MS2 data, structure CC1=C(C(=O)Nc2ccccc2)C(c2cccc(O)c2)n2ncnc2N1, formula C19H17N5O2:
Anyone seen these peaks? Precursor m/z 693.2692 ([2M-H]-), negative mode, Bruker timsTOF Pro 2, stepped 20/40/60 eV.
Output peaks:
"143.0496","7" "C10H7O-"
"227.0929","13" "C12H11N4O-"
"262.0876","90" "C17H12NO2-"
"346.1319","100" "C19H16N5O2-"
